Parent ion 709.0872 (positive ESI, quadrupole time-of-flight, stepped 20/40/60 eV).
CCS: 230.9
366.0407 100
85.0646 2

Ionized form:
[2M+Na]+
Give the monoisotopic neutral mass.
343.0501
Elemental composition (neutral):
C12H13F4NO4S
Number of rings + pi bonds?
5
Annotated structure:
CC1(NS(=O)(=O)c2c(F)cccc2OC(F)(F)F)CCOC1
Putative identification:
2-fluoro-N-(3-methyloxolan-3-yl)-6-(trifluoromethoxy)benzene-1-sulfonamide
